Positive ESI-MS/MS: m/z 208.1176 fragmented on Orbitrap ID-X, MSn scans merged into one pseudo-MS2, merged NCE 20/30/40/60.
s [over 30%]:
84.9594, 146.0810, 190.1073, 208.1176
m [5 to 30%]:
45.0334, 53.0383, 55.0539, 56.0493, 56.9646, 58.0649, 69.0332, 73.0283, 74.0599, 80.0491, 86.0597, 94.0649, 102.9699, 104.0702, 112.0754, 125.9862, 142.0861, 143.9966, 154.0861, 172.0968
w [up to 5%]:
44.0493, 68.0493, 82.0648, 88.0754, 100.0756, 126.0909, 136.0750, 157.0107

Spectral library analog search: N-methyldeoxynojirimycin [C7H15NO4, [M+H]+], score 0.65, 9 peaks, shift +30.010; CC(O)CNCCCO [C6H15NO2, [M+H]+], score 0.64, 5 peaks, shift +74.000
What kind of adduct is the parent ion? [M+H]+
Exact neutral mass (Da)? 207.1107
Formula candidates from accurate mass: C8H17NO5 (-1.7 ppm), C9H18FNOS (+4.9 ppm)
What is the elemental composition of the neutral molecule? C8H17NO5
For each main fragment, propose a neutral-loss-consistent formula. 190.1073 C8H16NO4+; 172.0968 C8H14NO3+; 146.0810 C6H12NO3+; 142.0861 C7H12NO2+; 86.0597 C4H8NO+; 74.0599 C3H8NO+; 56.0493 C3H6N+; 45.0334 C2H5O+
Which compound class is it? Piperidines
Biosynthetic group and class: Alkaloids > Ornithine alkaloids > Pyrrolidine alkaloids
What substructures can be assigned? alcohol; tertiary amine; piperidine
Structure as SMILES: OCCN1CC(O)C(O)C(O)C1CO
Name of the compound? Miglitol
Which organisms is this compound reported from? Hintonia latiflora
